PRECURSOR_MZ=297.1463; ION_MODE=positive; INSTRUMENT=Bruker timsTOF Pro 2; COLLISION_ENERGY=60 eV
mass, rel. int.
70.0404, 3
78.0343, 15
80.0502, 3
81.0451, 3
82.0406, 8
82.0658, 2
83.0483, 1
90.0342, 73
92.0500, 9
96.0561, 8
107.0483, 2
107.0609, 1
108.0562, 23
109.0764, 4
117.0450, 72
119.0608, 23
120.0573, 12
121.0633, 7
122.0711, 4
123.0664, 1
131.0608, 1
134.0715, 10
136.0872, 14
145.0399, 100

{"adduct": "[M+H]+", "neutral_mass": "296.1386", "formula": "C15H16N6O", "smiles": "O=C(c1cnc2ccccn12)N1CCCCC1c1nc[nH]n1", "name": "1-{imidazo[1,2-a]pyridine-3-carbonyl}-2-(1H-1,2,4-triazol-3-yl)piperidine"}
